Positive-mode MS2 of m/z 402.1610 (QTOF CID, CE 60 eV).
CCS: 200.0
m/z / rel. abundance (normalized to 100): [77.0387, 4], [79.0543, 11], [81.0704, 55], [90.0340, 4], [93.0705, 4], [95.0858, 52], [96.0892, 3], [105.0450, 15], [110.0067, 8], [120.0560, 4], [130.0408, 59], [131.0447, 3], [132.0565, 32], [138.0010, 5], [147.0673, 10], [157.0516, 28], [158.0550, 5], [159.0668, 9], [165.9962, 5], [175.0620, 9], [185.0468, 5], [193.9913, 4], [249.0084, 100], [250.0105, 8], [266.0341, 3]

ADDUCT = [M+H]+
NEUTRAL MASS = 401.1522
CANDIDATE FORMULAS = C24H20FN3O2 (-0.6 ppm), C19H23N5O3S (+3.9 ppm), C18H27NO7S (+7.2 ppm), C14H24N7O5P (-9.8 ppm); 122 CHNOPSFCl formulas within 10 ppm
FORMULA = C19H23N5O3S
FRAGMENTS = 249.0084 C9H5N4O3S+, 95.0858 C7H11+, 81.0704 C6H9+
SMILES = O=C(NC1CCCCC12CCCC2)c1ccc2c(c1)S(=O)(=O)Nc1ncnn1-2
